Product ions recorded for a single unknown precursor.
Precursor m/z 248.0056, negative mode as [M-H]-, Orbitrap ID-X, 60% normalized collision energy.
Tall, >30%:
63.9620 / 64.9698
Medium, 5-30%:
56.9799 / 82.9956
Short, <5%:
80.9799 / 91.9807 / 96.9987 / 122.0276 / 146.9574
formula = C8H11NO4S2
smiles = CCCNS(=O)(=O)c1csc(C(=O)O)c1
